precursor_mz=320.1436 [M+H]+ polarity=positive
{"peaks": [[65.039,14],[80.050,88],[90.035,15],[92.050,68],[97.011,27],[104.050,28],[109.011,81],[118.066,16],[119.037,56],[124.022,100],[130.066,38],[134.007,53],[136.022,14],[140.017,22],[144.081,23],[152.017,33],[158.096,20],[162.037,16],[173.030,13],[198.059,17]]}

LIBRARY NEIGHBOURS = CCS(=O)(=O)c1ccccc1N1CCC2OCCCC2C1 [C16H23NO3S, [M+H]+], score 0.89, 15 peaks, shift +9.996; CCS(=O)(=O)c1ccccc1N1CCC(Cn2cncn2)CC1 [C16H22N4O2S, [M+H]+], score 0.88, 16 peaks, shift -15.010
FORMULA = C16H21N3O2S
PRECURSOR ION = C16H22N3O2S+
SMILES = CCS(=O)(=O)c1ccccc1N1CCC(n2ccnc2)CC1
INSTRUMENT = Bruker timsTOF Pro 2
COLLISION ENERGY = 60 eV
CCS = 166.5
